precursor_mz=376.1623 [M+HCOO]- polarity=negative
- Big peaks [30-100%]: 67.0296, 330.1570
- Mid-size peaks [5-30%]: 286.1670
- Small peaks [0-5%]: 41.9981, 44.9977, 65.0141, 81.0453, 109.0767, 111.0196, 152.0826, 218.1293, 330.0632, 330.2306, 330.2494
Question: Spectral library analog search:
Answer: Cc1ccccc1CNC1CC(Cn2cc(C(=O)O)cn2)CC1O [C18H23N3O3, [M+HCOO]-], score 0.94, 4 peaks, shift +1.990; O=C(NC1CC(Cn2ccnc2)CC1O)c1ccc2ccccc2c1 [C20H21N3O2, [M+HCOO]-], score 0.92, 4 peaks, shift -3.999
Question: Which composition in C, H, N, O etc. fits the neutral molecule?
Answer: C16H21N5O3
Question: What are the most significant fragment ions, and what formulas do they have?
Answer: 330.1570 C16H20N5O3-; 286.1670 C15H20N5O-; 111.0196 C4H3N2O2-; 109.0767 C6H9N2-; 67.0296 C3H3N2-; 41.9981 CNO-
Question: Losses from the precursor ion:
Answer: CH2O2 (formic acid from the adduct) to 330.1570
Question: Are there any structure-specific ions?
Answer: 41.9981 = cyanate
Question: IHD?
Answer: 9
Question: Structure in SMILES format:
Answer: CCCc1cc(C(=O)N2CCC(n3cc(C(=O)O)cn3)CC2)n[nH]1
Question: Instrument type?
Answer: Orbitrap ID-X
Question: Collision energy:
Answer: merged NCE 15/20/60
